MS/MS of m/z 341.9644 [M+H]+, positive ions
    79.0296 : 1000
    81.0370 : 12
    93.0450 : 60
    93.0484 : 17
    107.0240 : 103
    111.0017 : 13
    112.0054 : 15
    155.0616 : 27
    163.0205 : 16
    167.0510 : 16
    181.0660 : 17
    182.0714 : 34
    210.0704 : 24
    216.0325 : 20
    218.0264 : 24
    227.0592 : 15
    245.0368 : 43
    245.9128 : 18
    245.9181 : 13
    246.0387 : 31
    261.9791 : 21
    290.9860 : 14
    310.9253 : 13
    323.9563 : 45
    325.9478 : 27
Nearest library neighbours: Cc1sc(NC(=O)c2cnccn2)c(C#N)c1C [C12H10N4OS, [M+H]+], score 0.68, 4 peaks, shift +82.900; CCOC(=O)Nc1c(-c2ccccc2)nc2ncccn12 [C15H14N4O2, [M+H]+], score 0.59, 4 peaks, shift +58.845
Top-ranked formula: C12H9BrClN3O2
For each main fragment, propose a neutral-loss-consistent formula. 323.9563 C12H8BrClN3O+; 245.0368 C12H8ClN3O+; 182.0714 C11H8N3+; 107.0240 C5H3N2O+; 79.0296 C4H3N2+
Annotated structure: COc1c(Br)cc(Cl)cc1NC(=O)c1cnccn1
Which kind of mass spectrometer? Bruker timsTOF Pro 2
Which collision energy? 40 eV
CCS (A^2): 161.8
